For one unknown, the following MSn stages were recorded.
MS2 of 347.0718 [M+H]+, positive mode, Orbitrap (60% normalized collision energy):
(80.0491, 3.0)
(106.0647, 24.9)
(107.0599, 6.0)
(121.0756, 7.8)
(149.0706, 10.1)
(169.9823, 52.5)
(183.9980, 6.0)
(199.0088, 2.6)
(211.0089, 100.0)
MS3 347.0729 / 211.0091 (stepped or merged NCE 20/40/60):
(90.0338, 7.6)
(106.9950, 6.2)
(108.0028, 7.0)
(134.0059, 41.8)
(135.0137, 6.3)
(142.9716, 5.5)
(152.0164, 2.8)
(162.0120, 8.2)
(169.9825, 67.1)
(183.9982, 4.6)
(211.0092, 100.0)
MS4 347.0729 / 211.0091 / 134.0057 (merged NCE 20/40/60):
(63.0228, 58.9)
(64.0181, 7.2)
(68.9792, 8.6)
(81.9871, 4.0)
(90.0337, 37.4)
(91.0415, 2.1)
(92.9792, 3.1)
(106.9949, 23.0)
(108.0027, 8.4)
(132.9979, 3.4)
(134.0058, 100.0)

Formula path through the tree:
C16H16ClN4OS+, minus C7H8N2O gives C9H8ClN2S+, minus C2H4ClN gives C7H4NS+
{"formula": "C16H15ClN4OS", "smiles": "CN(CC(=O)NCc1ccncc1)c1nc2c(Cl)cccc2s1"}
